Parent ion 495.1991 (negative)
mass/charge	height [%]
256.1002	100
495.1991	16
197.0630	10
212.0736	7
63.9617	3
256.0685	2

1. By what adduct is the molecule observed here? [M-H]-
2. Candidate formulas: C16H32N8O8S (0.0 ppm), C24H36N2O5S2 (-0.4 ppm), C30H26F2N4O (-2.2 ppm); 157 CHNOPSFCl formulas within 5 ppm
3. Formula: C24H36N2O5S2
4. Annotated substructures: alcohol; sulfonamide; benzene ring
5. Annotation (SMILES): Cc1cc(C)c(C)c(S(=O)(=O)NCCN(CCO)S(=O)(=O)c2c(C)c(C)cc(C)c2C)c1C
6. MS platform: Orbitrap ID-X
7. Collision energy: NCE 20%
